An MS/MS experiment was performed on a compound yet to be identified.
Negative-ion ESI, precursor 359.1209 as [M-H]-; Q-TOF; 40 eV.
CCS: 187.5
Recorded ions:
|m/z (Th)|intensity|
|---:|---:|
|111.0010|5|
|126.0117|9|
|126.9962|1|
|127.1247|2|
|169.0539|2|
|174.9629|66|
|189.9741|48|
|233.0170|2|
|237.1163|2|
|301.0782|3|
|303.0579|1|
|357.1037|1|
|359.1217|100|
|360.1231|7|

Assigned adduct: [M-H]-. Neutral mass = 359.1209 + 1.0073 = 360.1282 Da.
98 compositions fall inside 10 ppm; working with C16H25ClN2O3S (+2.0 ppm; RDBE 5).
Reading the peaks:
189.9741 C6H5ClNO2S-, loss of C10H19NO
174.9629 C6H4ClO2S-, loss of C10H20N2O
111.0010 C6H4Cl-, loss of C10H20N2O3S
Assigned: 3-chloro-N-{2-[(2,2,5,5-tetramethyloxolan-3-yl)amino]ethyl}benzene-1-sulfonamide / C16H25ClN2O3S / CC1(C)CC(NCCNS(=O)(=O)c2cccc(Cl)c2)C(C)(C)O1
